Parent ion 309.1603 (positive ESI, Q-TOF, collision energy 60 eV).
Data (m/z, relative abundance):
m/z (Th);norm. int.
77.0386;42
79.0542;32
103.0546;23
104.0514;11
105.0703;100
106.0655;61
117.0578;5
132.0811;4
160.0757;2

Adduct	[M+H]+
Precursor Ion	C19H21N2O2+
Diagnostic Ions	77.0386 = phenyl
Formula	C19H20N2O2
Rdbe	11
Smiles	CC(C(=O)NC1CCN(c2ccccc2)C1=O)c1ccccc1
